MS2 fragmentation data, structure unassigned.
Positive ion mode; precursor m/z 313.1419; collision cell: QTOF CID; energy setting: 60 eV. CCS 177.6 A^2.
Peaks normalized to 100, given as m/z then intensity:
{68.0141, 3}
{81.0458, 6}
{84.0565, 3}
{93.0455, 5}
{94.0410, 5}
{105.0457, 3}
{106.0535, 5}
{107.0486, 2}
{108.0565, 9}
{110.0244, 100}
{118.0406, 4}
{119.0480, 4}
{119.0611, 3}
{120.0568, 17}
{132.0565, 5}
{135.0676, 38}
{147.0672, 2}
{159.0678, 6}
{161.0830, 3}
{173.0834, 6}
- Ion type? [M+H]+
- Which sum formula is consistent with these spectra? C15H16N6O2
- Elucidated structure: c1(C(=O)N2CCC(Nc3ccc4nccn4n3)C2)ncoc1C
